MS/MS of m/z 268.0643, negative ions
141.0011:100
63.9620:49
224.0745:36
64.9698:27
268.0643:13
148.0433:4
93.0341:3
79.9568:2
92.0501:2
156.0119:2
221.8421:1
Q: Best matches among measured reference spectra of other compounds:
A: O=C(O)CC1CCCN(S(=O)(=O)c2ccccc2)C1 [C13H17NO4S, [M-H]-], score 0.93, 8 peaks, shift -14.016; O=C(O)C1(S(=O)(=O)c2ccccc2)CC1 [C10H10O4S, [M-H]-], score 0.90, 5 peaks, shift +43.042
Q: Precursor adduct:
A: [M-H]-
Q: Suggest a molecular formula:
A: C12H15NO4S
Q: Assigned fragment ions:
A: 224.0745 C11H14NO2S-, 141.0011 C6H5O2S-, 63.9620 O2S-
Q: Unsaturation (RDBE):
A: 6
Q: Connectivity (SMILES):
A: O=C(O)c1ccccc1S(=O)(=O)N1CCCCC1
Q: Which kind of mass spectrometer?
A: Orbitrap ID-X
Q: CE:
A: stepped or merged NCE 15/20/60
